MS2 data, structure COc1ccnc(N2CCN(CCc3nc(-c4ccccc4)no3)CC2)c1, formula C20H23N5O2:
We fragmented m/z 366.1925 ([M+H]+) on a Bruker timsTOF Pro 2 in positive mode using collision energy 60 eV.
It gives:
108.045:35[C6H6NO+] 108.069:9[C6H8N2+] 125.072:16[C6H9N2O+] 133.076:8[C8H9N2+] 134.048:8 134.084:6[C8H10N2+] 136.064:7 137.072:6[C7H9N2O+] 149.072:14[C8H9N2O+] 151.087:100[C8H11N2O+] 162.079:9 177.103:58[C10H13N2O+]
